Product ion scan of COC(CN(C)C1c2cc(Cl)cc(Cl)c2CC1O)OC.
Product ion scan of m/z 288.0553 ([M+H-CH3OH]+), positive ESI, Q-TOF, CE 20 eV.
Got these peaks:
| m/z | Rel. Int. |
| :-: | :-: |
| 88.0758 | 100 |
| 166.0189 | 14 |
| 200.9880 | 43 |
| 256.0288 | 2 |
| 288.0548 | 12 |
CCS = 163.6
